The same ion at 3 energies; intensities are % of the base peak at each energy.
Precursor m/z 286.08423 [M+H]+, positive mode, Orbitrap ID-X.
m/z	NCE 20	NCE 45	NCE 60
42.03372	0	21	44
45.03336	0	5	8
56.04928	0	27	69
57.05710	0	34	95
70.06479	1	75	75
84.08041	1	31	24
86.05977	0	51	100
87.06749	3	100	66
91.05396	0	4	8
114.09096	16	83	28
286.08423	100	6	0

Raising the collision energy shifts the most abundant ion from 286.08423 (C13H17ClNO4+) to 86.05977 (C4H8NO+).
{"fragments": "114.09096 C6H12NO+, 87.06749 C4H9NO+, 86.05977 C4H8NO+, 84.08041 C5H10N+, 70.06479 C4H8N+, 57.05710 C3H7N+, 56.04928 C3H6N+, 42.03372 C2H4N+", "formula": "C13H16ClNO4", "smiles": "C(COc1ccc(C(=O)O)cc1Cl)N1CCOCC1"}
